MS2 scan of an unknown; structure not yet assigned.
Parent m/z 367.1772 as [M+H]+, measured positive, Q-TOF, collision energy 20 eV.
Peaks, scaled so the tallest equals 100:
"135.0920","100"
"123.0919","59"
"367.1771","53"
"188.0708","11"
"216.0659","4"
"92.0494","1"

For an [M+H]+ ion, the uncharged species has mass 367.1772 - 1.0073 = 366.1699 Da.
66 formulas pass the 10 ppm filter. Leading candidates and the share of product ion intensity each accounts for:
C13H22N10OS +0.1 ppm, 100%
C17H23FN4O4 -1.1 ppm, 100%
C20H22N4O3 +2.0 ppm, 100%
C18H27N2O4P -2.5 ppm, 100%
C10H20F2N10O3 +3.1 ppm, 100%
Rather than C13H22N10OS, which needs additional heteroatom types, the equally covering C20H22N4O3 is selected (+2.0 ppm, RDBE 12).
Here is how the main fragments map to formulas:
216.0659 C12H10NO3+, loss of C8H13N3
188.0708 C11H10NO2+, loss of C9H13N3O
135.0920 C8H11N2+, loss of C12H12N2O3
123.0919 C7H11N2+, loss of C13H12N2O3
Likely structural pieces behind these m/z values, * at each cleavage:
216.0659 *C(=O)C(C)N1C(=O)c2ccc(C)cc2C1=O
188.0708 *C(C)N1C(=O)c2ccc(C)cc2C1=O
135.0920 *Cc1cccnc1N(C)C
123.0919 *c1cccnc1N(C)C
Compound: C(NC(=O)C(C)N1C(=O)c2ccc(C)cc2C1=O)c1cccnc1N(C)C; Formula: C20H22N4O3
